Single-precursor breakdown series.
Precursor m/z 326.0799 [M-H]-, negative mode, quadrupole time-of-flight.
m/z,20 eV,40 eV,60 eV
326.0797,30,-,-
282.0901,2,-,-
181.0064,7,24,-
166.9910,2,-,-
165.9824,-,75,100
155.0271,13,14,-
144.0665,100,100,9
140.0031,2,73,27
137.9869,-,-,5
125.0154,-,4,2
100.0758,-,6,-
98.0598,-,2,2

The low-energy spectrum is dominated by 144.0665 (C6H10NO3-), the high-energy spectrum by 165.9824 (C8H3ClO2-).
Q: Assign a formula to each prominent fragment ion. 181.0064 C9H6ClO2-, 165.9824 C8H3ClO2-, 155.0271 C8H8ClO-, 144.0665 C6H10NO3-, 140.0031 C7H5ClO-. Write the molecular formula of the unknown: C15H18ClNO5. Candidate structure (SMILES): COc1ccc(Cl)cc1CC(=O)N1CCOC(CC(=O)O)C1.
